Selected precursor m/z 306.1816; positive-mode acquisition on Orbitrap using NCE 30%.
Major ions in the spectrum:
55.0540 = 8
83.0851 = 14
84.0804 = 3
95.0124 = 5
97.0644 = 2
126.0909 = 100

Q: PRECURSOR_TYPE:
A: [M+H]+
Q: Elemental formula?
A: C16H23N3O3
Q: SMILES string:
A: CC1CCN(C(=O)N2CCN(C(=O)c3ccco3)CC2)CC1
